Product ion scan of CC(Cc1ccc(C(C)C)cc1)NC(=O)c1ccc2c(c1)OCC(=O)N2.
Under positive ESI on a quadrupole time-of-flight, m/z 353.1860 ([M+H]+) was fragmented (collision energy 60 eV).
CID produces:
m/z I(rel) Annotation
77.0388 0.066 C6H5+
91.0548 1.000 C7H7+
92.0523 0.164
94.0654 0.082 C6H8N+
105.0704 0.573 C8H9+
106.0294 0.149 C6H4NO+
115.0546 0.048 C9H7+
117.0704 0.135 C9H9+
118.0780 0.137 C9H10+
120.0449 0.086 C7H6NO+
122.0603 0.042 C7H8NO+
131.0859 0.075 C10H11+
133.1019 0.487 C10H13+
148.0398 0.332 C8H6NO2+
150.0556 0.059 C8H8NO2+
176.0356 0.339 C9H6NO3+
CCS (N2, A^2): 189.8
